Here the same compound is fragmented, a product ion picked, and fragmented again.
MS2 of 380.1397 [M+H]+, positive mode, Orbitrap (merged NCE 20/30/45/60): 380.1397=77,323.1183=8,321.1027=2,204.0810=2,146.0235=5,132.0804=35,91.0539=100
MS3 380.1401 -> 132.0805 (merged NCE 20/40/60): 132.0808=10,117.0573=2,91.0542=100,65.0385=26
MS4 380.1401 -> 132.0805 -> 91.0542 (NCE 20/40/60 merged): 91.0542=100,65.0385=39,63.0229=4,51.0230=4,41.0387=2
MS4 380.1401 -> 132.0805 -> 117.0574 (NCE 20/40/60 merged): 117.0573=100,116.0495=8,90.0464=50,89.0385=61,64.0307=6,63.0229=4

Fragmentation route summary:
C24H18N3O2+ -(C15H8N2O2)-> C9H10N+ -(C2H3N)-> C7H7+
C24H18N3O2+ -(C15H8N2O2)-> C9H10N+ -(CH3)-> C8H7N+
FORMULA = C24H17N3O2
NAME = Benzomalvin B
SMILES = CN1C(=O)c2ccccc2-n2c(nc3ccccc3c2=O)C1=Cc1ccccc1
